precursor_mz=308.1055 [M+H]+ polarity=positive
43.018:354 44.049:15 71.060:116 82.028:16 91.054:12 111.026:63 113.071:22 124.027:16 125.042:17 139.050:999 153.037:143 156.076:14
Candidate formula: C14H17N3O3S. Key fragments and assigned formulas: 153.037 C8H9OS+, 139.050 C6H7N2O2+, 43.018 C2H3O+. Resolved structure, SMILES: C(Cc1ccc(C(C)=O)s1)NC(=O)c1cn(C)nc1OC. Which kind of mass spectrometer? Orbitrap ID-X. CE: 60% (normalized).
